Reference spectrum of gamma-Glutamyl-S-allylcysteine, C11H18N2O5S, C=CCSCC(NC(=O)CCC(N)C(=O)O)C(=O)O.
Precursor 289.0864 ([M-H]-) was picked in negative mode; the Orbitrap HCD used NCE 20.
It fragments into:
strong (>30%): 73.011 [C3H5S-] 128.035 [C5H6NO3-] 171.077 [C7H11N2O3-]
medium (5-30%): 86.024 [C3H4NO2-] 127.087 [C6H11N2O-] 153.066 [C7H9N2O2-] 160.043 [C6H10NO2S-] 215.067 [C8H11N2O5-] 271.075 [C11H15N2O4S-] 289.086 [C11H17N2O5S-]
weak (<5%): 179.046 [C8H7N2O3-]
